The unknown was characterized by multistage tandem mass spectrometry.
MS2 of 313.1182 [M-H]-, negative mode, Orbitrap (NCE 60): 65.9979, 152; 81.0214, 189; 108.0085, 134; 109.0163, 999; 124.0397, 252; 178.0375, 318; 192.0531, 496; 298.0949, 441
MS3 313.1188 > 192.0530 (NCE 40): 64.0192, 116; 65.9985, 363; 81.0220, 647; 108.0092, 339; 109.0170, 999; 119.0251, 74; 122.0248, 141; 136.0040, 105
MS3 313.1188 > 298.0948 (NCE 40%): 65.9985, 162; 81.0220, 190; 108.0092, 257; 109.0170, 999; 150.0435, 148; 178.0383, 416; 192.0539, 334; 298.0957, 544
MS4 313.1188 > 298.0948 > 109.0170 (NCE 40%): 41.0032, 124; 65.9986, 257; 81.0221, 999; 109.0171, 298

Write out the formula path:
C17H17N2O4- -(C8H9O)-> C9H8N2O3-
C17H17N2O4- -(CH3)-> C16H14N2O4- -(C11H11NO2)-> C5H3NO2-
formula	C17H18N2O4
smiles	COc1c[nH]c(C(=O)N2CCOC(c3ccccc3)C2)cc1=O
